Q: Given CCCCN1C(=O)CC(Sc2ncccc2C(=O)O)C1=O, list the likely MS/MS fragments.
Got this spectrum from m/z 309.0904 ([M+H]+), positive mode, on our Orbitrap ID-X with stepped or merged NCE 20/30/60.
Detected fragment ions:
57.0699 9
80.0131 15
98.0237 21
110.0060 5
111.0139 2
128.0166 7
136.0217 9
138.0009 71
154.0863 34
156.0114 100
164.0167 9
180.0118 8
208.0064 8
217.0067 2
291.0799 13
309.0905 24
